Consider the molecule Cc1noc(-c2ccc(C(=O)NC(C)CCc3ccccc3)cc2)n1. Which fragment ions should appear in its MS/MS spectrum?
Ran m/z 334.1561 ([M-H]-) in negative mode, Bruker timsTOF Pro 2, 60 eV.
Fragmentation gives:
mz <- c(77.016, 126.023, 144.034)
intensity <- c(12, 11, 100)
assignment <- c(NA, "C8H2N2-", "C8H4N2O-")
CCS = 203.4
